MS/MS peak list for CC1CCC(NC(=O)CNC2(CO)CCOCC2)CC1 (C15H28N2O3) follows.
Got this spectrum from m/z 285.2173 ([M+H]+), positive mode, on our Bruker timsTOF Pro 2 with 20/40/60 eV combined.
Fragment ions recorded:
mz,intensity
171.150,100
285.218,33
114.128,13
97.102,6
97.065,3
75.056,3
Collision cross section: 177.0
